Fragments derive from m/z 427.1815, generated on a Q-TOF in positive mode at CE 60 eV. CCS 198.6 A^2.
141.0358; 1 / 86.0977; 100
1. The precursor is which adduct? [M+H]+
2. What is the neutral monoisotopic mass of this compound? 426.1737
3. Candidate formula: C19H27FN4O4S
4. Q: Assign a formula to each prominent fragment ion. 86.0977 C5H12N+
5. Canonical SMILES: CCN(CC)Cc1nc(C2(NS(=O)(=O)c3ccc(OC)c(F)c3)CCCC2)no1
